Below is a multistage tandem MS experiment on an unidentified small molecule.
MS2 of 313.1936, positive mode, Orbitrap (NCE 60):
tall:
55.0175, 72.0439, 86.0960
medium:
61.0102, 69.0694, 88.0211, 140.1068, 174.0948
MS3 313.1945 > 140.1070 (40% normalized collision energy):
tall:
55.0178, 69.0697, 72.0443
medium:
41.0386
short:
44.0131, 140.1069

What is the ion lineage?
C16H29N2O2S+ -(C8H15NOS)-> C8H14NO+
What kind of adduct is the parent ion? [M+H]+. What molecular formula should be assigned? C16H28N2O2S. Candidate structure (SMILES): O=C(CCSCCC(=O)NC1CCCC1)NC1CCCC1.
